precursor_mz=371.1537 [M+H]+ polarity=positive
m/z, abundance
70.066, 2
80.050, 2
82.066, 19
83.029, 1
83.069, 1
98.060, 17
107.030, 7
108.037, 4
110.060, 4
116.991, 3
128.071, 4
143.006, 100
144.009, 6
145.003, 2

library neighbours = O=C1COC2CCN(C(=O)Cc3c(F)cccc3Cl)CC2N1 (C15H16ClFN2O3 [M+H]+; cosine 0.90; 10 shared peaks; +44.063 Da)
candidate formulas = C18H24ClFN2O3 (+1.3 ppm), C21H23ClN2O2 (+4.4 ppm), C13H24F2N4O4S (-6.0 ppm); 89 CHNOPSFCl formulas within 10 ppm
formula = C18H24ClFN2O3
precursor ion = C18H25ClFN2O3+
fragments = 143.006 C7H5ClF+, 98.060 C5H8NO+, 82.066 C5H8N+
rdbe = 7
name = 5-{[(3-chloro-4-fluorophenyl)methyl](2-methylpropyl)carbamoyl}piperidine-2-carboxylic acid
smiles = CC(C)CN(Cc1ccc(F)c(Cl)c1)C(=O)C1CCC(C(=O)O)NC1
instrument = Bruker timsTOF Pro 2
collision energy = 60 eV
ccs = 189.1
